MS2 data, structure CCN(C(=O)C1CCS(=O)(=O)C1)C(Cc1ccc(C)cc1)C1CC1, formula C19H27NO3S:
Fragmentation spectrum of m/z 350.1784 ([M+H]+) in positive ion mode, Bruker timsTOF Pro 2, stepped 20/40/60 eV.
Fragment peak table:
105.0700 / 999 <C8H9+>; 159.1173 / 225 <C12H15+>; 192.0695 / 116 <C7H14NO3S+>; 350.1784 / 110 <C19H28NO3S+>; 79.0542 / 60 <C6H7+>; 77.0386 / 56 <C6H5+>; 204.1750 / 48 <C14H22N+>; 103.0545 / 40 <C8H7+>; 147.0115 / 25 <C5H7O3S+>
